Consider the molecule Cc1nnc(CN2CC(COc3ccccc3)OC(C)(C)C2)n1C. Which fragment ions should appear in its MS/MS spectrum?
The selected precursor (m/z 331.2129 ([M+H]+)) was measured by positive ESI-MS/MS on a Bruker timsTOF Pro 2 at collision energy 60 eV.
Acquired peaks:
(70.066,17) [C4H8N+];(77.040,33) [C6H5+];(79.056,14) [C6H7+];(82.066,10) [C5H8N+];(84.082,55) [C5H10N+];(91.055,24) [C7H7+];(98.062,99) [C5H8NO+];(98.097,100) [C6H12N+];(105.071,18) [C8H9+];(107.050,17) [C7H7O+];(126.092,10) [C7H12NO+];(140.108,11) [C8H14NO+]
Ion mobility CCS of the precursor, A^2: 181.7
